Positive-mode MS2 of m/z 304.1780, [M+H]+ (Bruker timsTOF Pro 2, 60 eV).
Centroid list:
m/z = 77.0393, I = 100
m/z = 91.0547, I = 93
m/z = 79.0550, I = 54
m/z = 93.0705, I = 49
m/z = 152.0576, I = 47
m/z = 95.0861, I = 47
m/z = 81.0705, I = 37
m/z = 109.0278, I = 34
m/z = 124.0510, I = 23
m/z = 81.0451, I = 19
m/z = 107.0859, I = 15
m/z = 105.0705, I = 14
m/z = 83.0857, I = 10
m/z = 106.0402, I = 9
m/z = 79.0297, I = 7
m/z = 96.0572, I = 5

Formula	C15H21N5O2
Groups	pyrimidine
Smiles	Cn1nnc2c(=O)n(CC3CC4(CCCCC4)CO3)cnc21
Name	3-methyl-6-({2-oxaspiro[4.5]decan-3-yl}methyl)-3H,6H,7H-[1,2,3]triazolo[4,5-d]pyrimidin-7-one
